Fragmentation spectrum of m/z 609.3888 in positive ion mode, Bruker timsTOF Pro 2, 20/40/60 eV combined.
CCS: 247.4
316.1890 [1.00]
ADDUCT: [2M+Na]+
FORMULA: C17H27NO3
